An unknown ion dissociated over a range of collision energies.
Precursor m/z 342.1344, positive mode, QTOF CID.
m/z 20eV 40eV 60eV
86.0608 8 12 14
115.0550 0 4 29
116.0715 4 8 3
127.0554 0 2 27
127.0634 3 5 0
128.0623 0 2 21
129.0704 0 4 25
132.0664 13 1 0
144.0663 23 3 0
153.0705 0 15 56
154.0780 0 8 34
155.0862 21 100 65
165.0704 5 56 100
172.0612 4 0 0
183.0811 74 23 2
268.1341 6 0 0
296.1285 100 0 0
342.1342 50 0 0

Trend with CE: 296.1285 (C18H18NO3+) dominant early, 165.0704 (C13H9+) dominant late.
1. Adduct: [M+H]+
2. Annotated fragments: 296.1285 C18H18NO3+, 183.0811 C13H11O+, 165.0704 C13H9+, 155.0862 C12H11+, 154.0780 C12H10+, 153.0705 C12H9+, 144.0663 C6H10NO3+, 132.0664 C5H10NO3+
3. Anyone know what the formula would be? C19H19NO5
4. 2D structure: O=C(O)C1COCCN1C(=O)COc1ccccc1-c1ccccc1
